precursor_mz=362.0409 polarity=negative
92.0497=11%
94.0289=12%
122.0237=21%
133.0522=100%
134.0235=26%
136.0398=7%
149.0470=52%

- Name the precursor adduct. [M+Cl]-
- Chemical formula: C13H17N3O3S2
- Enter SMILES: CCSC1=NCCN1S(=O)(=O)c1ccc(NC(C)=O)cc1
- Which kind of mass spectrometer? Orbitrap ID-X
- Collision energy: 60% (normalized)
